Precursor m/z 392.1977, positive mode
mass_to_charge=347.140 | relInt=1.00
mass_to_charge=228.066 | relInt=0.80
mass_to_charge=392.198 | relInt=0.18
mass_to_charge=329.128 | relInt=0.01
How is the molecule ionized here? [M+H]+. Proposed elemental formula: C23H25N3O3. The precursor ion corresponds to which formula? C23H26N3O3+. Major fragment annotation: 347.140 C21H19N2O3+; 228.066 C13H10NO3+. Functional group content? amide, tertiary amine, benzene ring, furan. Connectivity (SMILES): Cc1ccc(C(=O)NCC(c2ccccc2)N(C)C)cc1NC(=O)c1ccco1. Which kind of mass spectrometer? Bruker timsTOF Pro 2. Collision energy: 20 eV. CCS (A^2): 204.8.
